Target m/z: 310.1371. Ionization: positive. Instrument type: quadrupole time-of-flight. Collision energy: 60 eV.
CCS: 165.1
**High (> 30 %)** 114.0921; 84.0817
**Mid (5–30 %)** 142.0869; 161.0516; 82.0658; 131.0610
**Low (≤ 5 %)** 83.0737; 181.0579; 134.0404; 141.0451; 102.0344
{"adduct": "[M+H]+", "formula": "C15H17F2N3O2", "smiles": "COC(=O)C1CCCN1Cc1nc2ccccc2n1C(F)F"}
